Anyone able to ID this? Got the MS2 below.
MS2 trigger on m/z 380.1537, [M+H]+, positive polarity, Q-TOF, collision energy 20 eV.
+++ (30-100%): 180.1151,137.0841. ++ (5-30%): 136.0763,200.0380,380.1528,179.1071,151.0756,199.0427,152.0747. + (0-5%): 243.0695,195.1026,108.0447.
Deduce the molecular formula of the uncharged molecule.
C19H25NO5S
SMILES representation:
c1cccc(OCC)c1NS(=O)(=O)c1cc(OCC)c(C)cc1OCC
